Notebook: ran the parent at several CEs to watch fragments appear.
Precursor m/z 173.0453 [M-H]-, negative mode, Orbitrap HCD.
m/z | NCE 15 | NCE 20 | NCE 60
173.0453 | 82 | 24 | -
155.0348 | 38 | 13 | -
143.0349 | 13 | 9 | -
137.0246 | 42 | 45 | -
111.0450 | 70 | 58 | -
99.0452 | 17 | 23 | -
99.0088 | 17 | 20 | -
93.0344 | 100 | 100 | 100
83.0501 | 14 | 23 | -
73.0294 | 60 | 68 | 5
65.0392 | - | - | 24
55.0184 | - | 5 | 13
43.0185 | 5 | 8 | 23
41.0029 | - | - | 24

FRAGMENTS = 155.0348 C7H7O4-; 143.0349 C6H7O4-; 137.0246 C7H5O3-; 111.0450 C6H7O2-; 99.0452 C5H7O2-; 99.0088 C4H3O3-; 93.0344 C6H5O-; 83.0501 C5H7O-
FORMULA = C7H10O5
NAME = shikimic acid
SMILES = O=C(O)C1=CC(O)C(O)C(O)C1
REPORTED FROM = Prunus avium, Solanum lycopersicum, Saccharomyces cerevisiae, Pteridium aquilinum and others
